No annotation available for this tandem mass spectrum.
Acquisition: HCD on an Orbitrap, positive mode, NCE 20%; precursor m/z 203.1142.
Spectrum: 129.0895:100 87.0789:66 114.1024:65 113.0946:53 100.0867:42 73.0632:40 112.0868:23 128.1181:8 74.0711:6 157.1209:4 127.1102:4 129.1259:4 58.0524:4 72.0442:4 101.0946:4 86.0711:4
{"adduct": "[M]+", "formula": "C7H15N4O3+", "smiles": "CN=C(NCC1CCOC1)N[N+](=O)O", "name": "(+)-Dinotefuran"}
